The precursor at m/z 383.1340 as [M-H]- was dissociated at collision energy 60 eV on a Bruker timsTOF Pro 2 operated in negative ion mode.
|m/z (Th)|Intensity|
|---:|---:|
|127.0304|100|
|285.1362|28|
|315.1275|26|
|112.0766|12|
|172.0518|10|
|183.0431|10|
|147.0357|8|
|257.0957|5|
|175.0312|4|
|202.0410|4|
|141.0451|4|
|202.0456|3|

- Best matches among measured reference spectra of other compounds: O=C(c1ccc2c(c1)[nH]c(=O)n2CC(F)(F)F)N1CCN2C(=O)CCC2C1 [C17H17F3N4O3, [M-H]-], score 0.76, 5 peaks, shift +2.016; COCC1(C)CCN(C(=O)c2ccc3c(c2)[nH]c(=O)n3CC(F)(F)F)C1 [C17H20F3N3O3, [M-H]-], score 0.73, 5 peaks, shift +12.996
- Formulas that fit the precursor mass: C17H19F3N4O3 (+0.9 ppm), C11H24N6O7S (-3.8 ppm), C10H22F2N10S2 (-6.7 ppm); 118 CHNOPSFCl formulas within 10 ppm
- Proposed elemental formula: C17H19F3N4O3
- Output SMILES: CNC(=O)C1(C)CCN(C(=O)c2ccc3c(c2)[nH]c(=O)n3CC(F)(F)F)C1
